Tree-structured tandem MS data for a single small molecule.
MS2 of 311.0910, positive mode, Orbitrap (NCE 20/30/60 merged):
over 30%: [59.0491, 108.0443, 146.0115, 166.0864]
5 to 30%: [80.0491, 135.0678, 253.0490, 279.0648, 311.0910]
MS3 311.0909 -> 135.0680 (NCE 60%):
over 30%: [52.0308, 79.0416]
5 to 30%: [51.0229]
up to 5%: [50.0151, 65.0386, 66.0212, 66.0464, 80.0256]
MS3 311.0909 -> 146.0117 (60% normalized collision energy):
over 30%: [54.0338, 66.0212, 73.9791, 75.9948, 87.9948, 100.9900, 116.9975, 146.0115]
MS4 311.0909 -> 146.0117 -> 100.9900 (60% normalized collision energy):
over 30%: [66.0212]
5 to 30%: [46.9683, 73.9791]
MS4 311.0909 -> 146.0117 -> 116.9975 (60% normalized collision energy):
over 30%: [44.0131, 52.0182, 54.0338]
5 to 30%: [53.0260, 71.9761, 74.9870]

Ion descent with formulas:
C13H16ClN4O3+ -(C9H11NO2)-> C4H5ClN3O+ -(CH3NO)-> C3H2ClN2+
C13H16ClN4O3+ -(C9H11NO2)-> C4H5ClN3O+ -(HN2)-> C4H4ClNO+
adduct: [M+H]+
formula: C13H15ClN4O3
smiles: COCCOc1ccc(CNc2cn[nH]c(=O)c2Cl)cn1
